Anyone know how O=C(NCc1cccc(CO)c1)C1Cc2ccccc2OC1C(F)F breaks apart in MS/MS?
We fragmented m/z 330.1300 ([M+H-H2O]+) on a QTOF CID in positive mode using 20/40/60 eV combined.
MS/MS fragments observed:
91.0546 [0.67](C7H7+) 165.0706 [0.18](C10H10FO+) 195.0635 [0.38](C11H9F2O+) 209.0952 [0.17] 273.1089 [0.31] 285.1090 [0.26](C18H15F2O+) 313.1038 [0.51](C19H15F2O2+) 330.1306 [1.00](C19H18F2NO2+)
